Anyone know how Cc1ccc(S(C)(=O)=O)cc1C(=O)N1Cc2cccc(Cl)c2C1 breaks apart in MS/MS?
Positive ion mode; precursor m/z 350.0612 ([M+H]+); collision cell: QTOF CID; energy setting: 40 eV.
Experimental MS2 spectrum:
90.0470	2	C7H6+
91.0547	6	C7H7+
107.0498	31
117.0577	14	C8H7N+
118.0425	4
119.0498	14	C8H7O+
125.0157	6	C7H6Cl+
152.0270	3	C8H7ClN+
153.0105	6
169.0326	22	C8H9O2S+
180.0219	45	C9H7ClNO+
197.0275	100	C9H9O3S+
271.0765	26
350.0613	10	C17H17ClNO3S+
